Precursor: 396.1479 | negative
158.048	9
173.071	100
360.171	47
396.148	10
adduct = [M+Cl]-
neutral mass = 361.1790
formula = C22H23N3O2
neutral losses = ClH (hydrogen chloride) to 360.171
groups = urea, benzene ring, pyridine
smiles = Cn1c(=O)ccc2ccc(NC(=O)NC3(C)CCCc4ccccc43)cc21
instrument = Orbitrap ID-X
collision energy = stepped or merged NCE 20/30/60
